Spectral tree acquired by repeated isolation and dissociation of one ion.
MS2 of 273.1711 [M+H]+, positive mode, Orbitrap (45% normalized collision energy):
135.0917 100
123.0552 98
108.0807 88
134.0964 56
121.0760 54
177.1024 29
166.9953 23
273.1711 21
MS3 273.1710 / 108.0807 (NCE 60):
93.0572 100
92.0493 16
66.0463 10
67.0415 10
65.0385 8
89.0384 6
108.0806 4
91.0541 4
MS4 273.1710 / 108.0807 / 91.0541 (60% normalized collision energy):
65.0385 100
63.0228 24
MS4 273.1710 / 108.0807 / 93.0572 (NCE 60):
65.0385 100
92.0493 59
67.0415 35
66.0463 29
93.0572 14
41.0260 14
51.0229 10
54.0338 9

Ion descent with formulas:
C15H21N4O+, minus C8H11N3O gives C7H10N+, minus H3N gives C7H7+
C15H21N4O+, minus C8H11N3O gives C7H10N+, minus CH3 gives C6H7N+
FORMULA: C15H20N4O
SMILES: CCc1cnccc1C(C)NC(=O)c1cc(C)nn1C
